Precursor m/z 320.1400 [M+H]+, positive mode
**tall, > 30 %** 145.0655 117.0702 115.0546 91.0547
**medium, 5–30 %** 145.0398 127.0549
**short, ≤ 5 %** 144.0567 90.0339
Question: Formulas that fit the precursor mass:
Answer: C13H22ClF4NO (+0.4 ppm), C19H17N3O2 (+2.0 ppm), C11H21F4N3OS (-4.5 ppm), C13H19F2N3O4 (-5.1 ppm), C17H16F3N3 (+9.7 ppm); 42 CHNOPSFCl formulas within 10 ppm
Question: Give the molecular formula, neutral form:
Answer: C19H17N3O2
Question: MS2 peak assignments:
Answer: 145.0655 C10H9O+, 145.0398 C8H5N2O+, 144.0567 C8H6N3+, 127.0549 C10H7+, 117.0702 C9H9+, 115.0546 C9H7+, 91.0547 C7H7+
Question: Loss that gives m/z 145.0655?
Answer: C9H9N3O
Question: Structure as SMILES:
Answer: CC(c1cc2ccccc2o1)N(C)C(=O)c1n[nH]c2ccccc12
Question: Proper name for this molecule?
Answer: N-[1-(1-benzofuran-2-yl)ethyl]-N-methyl-1H-indazole-3-carboxamide
Question: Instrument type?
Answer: Bruker timsTOF Pro 2
Question: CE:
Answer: 60 eV
Question: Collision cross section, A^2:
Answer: 254.1
